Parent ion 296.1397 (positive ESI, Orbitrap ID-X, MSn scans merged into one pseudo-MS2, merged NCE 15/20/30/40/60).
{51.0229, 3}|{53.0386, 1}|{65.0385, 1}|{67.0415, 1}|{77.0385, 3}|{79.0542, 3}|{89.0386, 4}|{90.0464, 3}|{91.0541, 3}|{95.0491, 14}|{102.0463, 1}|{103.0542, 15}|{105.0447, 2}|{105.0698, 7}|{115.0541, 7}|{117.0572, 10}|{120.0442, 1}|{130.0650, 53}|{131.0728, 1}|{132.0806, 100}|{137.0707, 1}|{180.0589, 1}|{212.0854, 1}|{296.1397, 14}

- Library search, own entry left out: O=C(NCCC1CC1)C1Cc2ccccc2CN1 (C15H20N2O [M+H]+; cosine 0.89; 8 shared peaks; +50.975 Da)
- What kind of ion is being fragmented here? [M+H]+
- What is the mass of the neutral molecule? 295.1321
- Write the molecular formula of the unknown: C17H17N3O2
- Canonical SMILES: C1NC(C(=O)Nc2ccc(C(N)=O)cc2)Cc2ccccc21
